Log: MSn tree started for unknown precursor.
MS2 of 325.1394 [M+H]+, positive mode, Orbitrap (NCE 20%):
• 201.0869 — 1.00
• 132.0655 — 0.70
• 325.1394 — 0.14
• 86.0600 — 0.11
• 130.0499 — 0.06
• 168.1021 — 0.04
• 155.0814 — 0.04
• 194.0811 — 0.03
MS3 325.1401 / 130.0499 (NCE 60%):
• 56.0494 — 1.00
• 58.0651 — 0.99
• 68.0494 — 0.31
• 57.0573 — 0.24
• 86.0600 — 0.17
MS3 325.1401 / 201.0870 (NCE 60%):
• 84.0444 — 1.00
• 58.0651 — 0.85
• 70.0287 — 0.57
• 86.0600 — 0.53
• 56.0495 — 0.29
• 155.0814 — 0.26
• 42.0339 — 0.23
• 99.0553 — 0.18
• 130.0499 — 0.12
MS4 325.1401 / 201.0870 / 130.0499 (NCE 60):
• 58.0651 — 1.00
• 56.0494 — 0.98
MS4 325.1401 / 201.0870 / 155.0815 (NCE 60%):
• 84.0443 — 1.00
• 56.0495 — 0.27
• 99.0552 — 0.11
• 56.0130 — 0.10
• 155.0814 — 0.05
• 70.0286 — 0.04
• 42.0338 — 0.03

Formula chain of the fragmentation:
C15H21N2O6+, minus C10H13NO3 gives C5H8NO3+
C15H21N2O6+, minus C7H8O2 gives C8H13N2O4+, minus C3H5NO gives C5H8NO3+
C15H21N2O6+, minus C7H8O2 gives C8H13N2O4+, minus CH2O2 gives C7H11N2O2+
Q: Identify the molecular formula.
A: C15H20N2O6
Q: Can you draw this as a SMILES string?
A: COc1ccc(OCCNC(=O)N2CCOC(C(=O)O)C2)cc1
